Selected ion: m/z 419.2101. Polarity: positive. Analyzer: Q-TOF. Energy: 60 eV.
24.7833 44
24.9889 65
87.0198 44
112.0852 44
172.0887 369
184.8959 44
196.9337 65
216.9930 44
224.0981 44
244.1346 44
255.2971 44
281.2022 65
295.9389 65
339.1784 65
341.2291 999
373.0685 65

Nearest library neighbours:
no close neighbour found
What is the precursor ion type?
[M+Na]+
Which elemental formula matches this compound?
C19H32N4O3S
Calc. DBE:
6
Can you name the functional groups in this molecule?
amide; sulfonamide; pyrazole
SMILES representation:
Cn1ncc2c1CCN(S(C)(=O)=O)C2C(=O)NCC(C)(C)C1CCCCC1
